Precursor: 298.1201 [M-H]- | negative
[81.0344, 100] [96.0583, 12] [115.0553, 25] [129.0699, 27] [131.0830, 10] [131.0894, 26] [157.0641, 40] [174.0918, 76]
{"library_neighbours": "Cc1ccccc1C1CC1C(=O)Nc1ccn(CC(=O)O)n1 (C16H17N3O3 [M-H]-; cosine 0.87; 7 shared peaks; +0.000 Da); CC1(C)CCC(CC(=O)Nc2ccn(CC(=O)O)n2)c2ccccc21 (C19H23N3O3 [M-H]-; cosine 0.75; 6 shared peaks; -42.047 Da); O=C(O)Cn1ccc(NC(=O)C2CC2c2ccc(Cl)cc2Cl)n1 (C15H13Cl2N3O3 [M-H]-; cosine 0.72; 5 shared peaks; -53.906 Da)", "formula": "C16H17N3O3", "fragments": "174.0918 C11H12NO-, 129.0699 C10H9-, 115.0553 C9H7-, 96.0583 C4H6N3-", "smiles": "Cc1ccccc1C1(C(=O)Nc2ccn(CC(=O)O)n2)CC1", "instrument": "Bruker timsTOF Pro 2", "collision_energy": "40 eV", "ccs": "183.2"}
